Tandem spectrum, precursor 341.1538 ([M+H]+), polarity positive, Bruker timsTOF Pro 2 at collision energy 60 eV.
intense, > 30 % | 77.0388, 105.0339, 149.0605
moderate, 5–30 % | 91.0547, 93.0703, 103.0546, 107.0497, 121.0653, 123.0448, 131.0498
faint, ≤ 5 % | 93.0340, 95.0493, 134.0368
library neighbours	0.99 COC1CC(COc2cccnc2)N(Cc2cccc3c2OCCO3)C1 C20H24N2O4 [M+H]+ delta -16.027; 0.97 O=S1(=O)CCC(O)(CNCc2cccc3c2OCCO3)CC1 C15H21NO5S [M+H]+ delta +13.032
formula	C16H24N2O4S
fragments	149.0605 C9H9O2+; 131.0498 C9H7O+; 121.0653 C8H9O+; 105.0339 C7H5O+; 103.0546 C8H7+; 93.0703 C7H9+; 91.0547 C7H7+; 77.0388 C6H5+
smiles	CC1CN(S(C)(=O)=O)CCC1NCc1cccc2c1OCCO2
